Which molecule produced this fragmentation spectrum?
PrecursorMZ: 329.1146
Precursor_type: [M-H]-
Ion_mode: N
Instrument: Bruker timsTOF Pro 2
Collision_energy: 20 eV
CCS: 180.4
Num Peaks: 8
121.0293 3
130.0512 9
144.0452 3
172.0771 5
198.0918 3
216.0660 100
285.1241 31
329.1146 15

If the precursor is [M-H]-, then M = 329.1146 + 1.0073 = 330.1219 Da.
A 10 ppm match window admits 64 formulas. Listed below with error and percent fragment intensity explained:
C17H18N2O5 +0.9 ppm, 100%
C10H18N8O3S -1.2 ppm, 100%
C11H19N6O4P +4.0 ppm, 100%
C10H15FN8O4 +5.6 ppm, 100%
C15H15FN6O2 -6.6 ppm, 100%
Fragment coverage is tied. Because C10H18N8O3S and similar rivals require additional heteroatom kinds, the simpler C17H18N2O5 is chosen (+0.9 ppm; RDBE 10).
Interpretation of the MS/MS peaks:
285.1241 C16H17N2O3-, loss of carbon dioxide (CO2)
172.0771 C11H10NO-, loss of C6H7NO4
130.0512 C5H8NO3-, loss of C12H9NO2
Substructure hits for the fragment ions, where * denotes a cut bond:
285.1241 *C1COCCN1C(=O)CCc1ncc(-c2ccccc2)o1
172.0771 *CCc1ncc(-c2ccccc2)o1
130.0512 *N1CCOCC1C(=O)O
Confirmed: C1(C(=O)O)COCCN1C(=O)CCc1ncc(-c2ccccc2)o1 (C17H18N2O5).
